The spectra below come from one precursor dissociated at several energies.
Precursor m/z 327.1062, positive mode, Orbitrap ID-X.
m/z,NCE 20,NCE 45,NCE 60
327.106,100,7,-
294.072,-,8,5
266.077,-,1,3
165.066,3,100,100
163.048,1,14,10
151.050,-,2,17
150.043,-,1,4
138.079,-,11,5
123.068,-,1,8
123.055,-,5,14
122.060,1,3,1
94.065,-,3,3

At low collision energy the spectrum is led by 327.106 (C14H14F3N4O2+); at high energy, 165.066 (C8H9N2O2+) takes over.
- Adduct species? [M+H]+
- Annotated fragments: 165.066 C8H9N2O2+; 163.048 C6H6F3N2+; 151.050 C7H7N2O2+; 138.079 C7H10N2O+; 123.055 C6H7N2O+
- What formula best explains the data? C14H13F3N4O2
- 2D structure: c1(C)nc(C(=O)NCc2ccnc(OC)c2)cc(C(F)(F)F)n1
